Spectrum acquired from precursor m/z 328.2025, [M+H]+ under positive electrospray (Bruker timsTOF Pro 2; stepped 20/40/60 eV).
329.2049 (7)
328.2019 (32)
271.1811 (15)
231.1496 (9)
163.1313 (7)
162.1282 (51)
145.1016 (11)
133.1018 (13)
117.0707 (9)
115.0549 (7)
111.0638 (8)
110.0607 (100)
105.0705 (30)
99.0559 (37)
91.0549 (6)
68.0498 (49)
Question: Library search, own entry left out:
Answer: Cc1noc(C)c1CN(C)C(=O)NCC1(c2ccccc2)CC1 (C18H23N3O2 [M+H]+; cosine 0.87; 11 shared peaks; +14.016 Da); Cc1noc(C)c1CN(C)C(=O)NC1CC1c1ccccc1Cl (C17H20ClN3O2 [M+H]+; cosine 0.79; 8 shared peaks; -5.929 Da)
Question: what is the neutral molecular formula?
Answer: C19H25N3O2
Question: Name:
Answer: 1-[(3,5-dimethyl-1,2-oxazol-4-yl)methyl]-1-methyl-3-{[1-(2-methylphenyl)cyclopropyl]methyl}urea
Question: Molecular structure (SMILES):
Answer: Cc1ccccc1C1(CNC(=O)N(C)Cc2c(C)noc2C)CC1
